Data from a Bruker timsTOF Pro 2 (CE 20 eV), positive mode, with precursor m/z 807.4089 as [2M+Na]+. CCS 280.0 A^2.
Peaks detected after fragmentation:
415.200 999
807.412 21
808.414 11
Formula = C24H28N2O3
Fragments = 415.200 C24H28N2NaO3+
